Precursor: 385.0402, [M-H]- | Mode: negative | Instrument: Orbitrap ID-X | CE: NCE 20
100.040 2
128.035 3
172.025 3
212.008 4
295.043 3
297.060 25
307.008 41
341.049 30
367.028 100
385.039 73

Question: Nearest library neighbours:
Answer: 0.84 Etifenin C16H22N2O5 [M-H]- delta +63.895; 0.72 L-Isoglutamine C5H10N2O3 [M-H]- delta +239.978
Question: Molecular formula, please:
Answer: C15H19BrN2O5
Question: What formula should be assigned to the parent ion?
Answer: C15H18BrN2O5-
Question: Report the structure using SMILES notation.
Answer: Cc1cc(C)c(NC(=O)CN(CC(=O)O)CC(=O)O)c(C)c1Br
Question: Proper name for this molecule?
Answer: Mebrofenin
